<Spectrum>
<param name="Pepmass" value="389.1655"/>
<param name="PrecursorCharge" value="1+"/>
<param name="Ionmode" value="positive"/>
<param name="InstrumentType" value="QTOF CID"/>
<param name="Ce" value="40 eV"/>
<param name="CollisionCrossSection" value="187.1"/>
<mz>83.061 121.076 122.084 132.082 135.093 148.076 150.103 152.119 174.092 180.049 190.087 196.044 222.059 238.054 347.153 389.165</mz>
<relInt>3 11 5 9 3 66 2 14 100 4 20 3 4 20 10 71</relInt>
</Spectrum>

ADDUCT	[M+H]+
NEUTRAL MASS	388.1569
FRAGMENTS	238.054 C11H12NO3S+; 174.092 C11H12NO+; 152.119 C8H14N3+; 148.076 C9H10NO+; 121.076 C7H9N2+
FORMULA	C19H24N4O3S
RDBE	10
SMILES	CC(=O)N1c2ccc(S(=O)(=O)NCC3CCn4ccnc4C3)cc2CC1C
